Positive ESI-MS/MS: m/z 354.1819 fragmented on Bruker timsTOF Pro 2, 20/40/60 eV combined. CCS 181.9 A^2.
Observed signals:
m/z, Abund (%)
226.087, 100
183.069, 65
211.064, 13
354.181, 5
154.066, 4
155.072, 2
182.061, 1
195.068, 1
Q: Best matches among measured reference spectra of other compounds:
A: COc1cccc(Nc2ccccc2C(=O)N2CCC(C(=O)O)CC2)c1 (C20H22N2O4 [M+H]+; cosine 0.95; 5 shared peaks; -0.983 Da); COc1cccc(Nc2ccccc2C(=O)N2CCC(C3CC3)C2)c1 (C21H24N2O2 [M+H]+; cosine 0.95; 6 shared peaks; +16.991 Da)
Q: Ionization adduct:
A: [M+H]+
Q: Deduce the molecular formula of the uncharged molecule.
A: C20H23N3O3
Q: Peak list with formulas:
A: 226.087 C14H12NO2+; 211.064 C13H9NO2+; 183.069 C12H9NO+; 154.066 C11H8N+
Q: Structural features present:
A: amide; lactam; methoxy; aniline nitrogen; benzene ring
Q: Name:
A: 1-{2-[(4-methoxyphenyl)amino]benzoyl}-7-methyl-1,4-diazepan-5-one
Q: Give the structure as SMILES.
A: COc1ccc(Nc2ccccc2C(=O)N2CCNC(=O)CC2C)cc1
